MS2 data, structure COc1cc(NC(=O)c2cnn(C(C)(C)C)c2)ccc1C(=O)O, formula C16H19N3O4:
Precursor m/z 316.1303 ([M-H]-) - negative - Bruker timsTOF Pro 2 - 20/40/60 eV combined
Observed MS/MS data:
large (> 30 %) at m/z 316.1310 [C16H18N3O4-] 107.0382 [C6H5NO-].
medium (5–30 %) at m/z 272.1416 [C15H18N3O2-] 199.0387 166.0506 [C8H8NO3-] 123.0931 [C7H11N2-] 122.0618 [C7H8NO-] 67.0308 [C3H3N2-].
small (≤ 5 %) at m/z 256.1085 [C14H14N3O2-] 200.0464 [C10H6N3O2-] 151.0268 [C7H5NO3-] 134.0245 [C7H4NO2-].
Ion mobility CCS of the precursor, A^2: 186.2
